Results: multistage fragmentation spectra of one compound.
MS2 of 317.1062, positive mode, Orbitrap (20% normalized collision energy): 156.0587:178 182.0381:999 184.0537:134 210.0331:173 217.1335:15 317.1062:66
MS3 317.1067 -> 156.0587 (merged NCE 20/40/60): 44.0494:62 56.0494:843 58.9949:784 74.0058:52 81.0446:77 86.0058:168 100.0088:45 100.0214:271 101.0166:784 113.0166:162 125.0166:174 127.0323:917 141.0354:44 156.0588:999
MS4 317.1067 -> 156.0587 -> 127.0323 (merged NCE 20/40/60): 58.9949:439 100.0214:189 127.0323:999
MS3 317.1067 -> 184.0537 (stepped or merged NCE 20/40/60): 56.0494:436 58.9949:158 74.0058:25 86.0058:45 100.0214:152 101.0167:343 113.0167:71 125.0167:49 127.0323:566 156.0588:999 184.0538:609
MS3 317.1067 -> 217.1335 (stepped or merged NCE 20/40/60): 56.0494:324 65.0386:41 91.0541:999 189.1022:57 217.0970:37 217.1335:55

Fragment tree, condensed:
C15H17N4O2S+ -(C9H7NO2)-> C6H10N3S+ -(CH3N)-> C5H7N2S+
C15H17N4O2S+ -(C8H7NO)-> C7H10N3OS+
Q: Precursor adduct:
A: [M+H]+
Q: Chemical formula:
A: C15H16N4O2S
Q: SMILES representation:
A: Cc1ccccc1NC(=O)N1CCN(c2nccs2)C(=O)C1
